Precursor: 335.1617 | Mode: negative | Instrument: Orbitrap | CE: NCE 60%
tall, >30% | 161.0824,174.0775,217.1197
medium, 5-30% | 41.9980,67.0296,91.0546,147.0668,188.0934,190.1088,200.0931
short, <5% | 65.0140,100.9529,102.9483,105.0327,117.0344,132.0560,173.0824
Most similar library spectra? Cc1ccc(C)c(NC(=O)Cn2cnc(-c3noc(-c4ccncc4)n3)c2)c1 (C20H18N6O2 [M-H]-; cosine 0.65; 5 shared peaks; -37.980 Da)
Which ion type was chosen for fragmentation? [M-H]-
Neutral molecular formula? C18H20N6O
Determine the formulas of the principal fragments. 217.1197 C10H13N6-, 174.0775 C8H8N5-, 161.0824 C8H9N4-
Q: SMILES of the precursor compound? Cc1nc(NCCNC(=O)Cc2ccccc2)cc(-n2cccn2)n1
